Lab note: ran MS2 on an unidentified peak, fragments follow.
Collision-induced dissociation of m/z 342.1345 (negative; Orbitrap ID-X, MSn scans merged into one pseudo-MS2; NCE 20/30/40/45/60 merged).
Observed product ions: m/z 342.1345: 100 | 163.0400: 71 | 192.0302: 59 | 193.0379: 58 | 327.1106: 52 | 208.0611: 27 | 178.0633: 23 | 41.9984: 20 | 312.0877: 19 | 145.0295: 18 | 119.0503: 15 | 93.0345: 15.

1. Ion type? [M-H]-
2. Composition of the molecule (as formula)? C19H21NO5
3. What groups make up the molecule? amide; phenol; methoxy; benzene ring
4. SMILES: COc1cc(C=CC(=O)NCCc2ccc(O)cc2)cc(OC)c1O
5. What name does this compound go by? N-Trans-Sinapoyltyramine
6. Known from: Raphanus sativus, Lindera glauca
